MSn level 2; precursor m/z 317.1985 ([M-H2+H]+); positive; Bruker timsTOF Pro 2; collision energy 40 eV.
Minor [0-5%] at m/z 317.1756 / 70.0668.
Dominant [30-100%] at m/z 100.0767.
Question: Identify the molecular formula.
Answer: C17H26N4O2
Question: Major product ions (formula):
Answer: 100.0767 C5H10NO+
Question: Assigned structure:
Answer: Cc1ccc(CCNC(=O)NCCNC(=O)C2CCCC2)cn1
Question: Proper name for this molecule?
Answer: N-[2-({[2-(6-methylpyridin-3-yl)ethyl]carbamoyl}amino)ethyl]cyclopentanecarboxamide
